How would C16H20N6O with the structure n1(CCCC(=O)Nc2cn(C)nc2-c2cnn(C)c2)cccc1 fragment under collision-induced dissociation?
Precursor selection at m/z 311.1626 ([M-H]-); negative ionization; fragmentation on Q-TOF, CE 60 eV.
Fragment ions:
peak_mz: [66.0349,92.0250,106.0414,119.0351,120.0429,135.0670,146.0237,146.0459]
rel_int: [100.0,20.1,15.9,33.8,77.3,19.3,9.6,46.5]
CCS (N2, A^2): 181.6
